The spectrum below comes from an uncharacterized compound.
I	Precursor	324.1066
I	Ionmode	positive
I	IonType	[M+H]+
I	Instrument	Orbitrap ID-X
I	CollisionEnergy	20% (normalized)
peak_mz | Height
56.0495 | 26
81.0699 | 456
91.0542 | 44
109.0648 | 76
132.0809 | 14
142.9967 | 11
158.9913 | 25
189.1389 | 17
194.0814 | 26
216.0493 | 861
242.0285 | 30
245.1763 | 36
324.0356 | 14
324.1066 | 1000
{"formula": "C16H18FNO3S", "smiles": "O=C(C1CC=CCC1)N1CC(S(=O)(=O)c2ccc(F)cc2)C1"}
